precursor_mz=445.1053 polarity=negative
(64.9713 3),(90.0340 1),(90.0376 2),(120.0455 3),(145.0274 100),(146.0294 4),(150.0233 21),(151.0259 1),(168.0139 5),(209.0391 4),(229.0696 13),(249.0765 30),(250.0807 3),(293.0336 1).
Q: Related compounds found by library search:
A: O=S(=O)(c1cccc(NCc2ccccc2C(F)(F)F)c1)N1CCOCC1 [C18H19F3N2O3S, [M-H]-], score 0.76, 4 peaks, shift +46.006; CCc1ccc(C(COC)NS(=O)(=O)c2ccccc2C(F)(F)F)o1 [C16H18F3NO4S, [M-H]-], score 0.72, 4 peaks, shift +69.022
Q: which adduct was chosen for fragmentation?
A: [M+HCOO]-
Q: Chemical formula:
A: C18H19F3N2O3S
Q: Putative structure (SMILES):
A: O=S(=O)(c1cccc(NCc2ccc(C(F)(F)F)cc2)c1)N1CCOCC1
Q: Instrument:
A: Bruker timsTOF Pro 2
Q: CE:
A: 60 eV
Q: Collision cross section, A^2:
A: 196.2
